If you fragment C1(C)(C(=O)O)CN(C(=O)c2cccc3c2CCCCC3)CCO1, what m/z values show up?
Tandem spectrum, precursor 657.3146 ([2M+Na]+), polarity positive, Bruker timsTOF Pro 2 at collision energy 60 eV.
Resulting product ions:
[123.0778 4]
[123.0805 23]
[173.0949 8]
[208.1471 5]
[225.1727 6]
[340.1509 100] = C18H23NNaO4+
